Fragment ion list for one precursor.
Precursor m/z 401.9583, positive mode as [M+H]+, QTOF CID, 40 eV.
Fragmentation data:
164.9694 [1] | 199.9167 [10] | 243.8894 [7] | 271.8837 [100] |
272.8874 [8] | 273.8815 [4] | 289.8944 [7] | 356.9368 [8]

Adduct [M+H]+ -> M = 401.9583 - 1.0073 = 400.9510 Da
The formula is C13H12BrN3O3S2 (+1.7 ppm, RDBE 9).
Fragment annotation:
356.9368 C12H10BrN2O2S2+, loss of formamide (or NH3 + CO) (CH3NO)
271.8837 C8H3BrNOS2+, loss of C5H10N2O2
243.8894 C7H3BrNS2+, loss of C6H10N2O3
Each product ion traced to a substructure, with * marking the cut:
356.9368 *C1CN(C(=O)c2csc(-c3cc(Br)cs3)n2)CCO1
271.8837 *C(=O)c1csc(-c2cc(Br)cs2)n1
243.8894 *c1csc(-c2cc(Br)cs2)n1
Output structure NC(=O)C1CN(C(=O)c2csc(-c3cc(Br)cs3)n2)CCO1, formula C13H12BrN3O3S2.
Isomers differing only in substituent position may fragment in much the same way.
